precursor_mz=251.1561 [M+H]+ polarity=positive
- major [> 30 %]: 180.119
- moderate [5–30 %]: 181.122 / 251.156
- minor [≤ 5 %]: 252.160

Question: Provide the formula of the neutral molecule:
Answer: C14H19FN2O
Question: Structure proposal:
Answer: CC(N)C(=O)N1CCCC1Cc1cccc(F)c1
Question: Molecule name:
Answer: (2R)-2-amino-1-{2-[(3-fluorophenyl)methyl]pyrrolidin-1-yl}propan-1-one
Question: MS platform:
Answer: Bruker timsTOF Pro 2
Question: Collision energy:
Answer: 20 eV
Question: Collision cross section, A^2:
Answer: 154.0
